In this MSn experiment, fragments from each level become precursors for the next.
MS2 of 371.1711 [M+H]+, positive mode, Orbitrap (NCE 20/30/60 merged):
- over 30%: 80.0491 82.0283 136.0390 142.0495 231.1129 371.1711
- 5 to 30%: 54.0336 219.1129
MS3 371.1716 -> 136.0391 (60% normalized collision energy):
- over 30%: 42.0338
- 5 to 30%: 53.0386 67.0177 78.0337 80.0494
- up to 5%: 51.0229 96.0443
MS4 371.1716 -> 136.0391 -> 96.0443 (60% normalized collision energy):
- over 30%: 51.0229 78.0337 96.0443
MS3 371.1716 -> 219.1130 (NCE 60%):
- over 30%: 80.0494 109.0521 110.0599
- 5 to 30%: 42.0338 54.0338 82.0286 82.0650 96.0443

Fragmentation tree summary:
C19H23N4O4+ -(C12H17N3O2)-> C7H6NO2+ -(C2O)-> C5H6NO+
C19H23N4O4+ -(C7H8N2O2)-> C12H15N2O2+
formula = C19H22N4O4
smiles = Cc1nc(C(=O)N2CC3(CCN(C(=O)c4ccn(C)c(=O)c4)C3)C2)c(C)o1
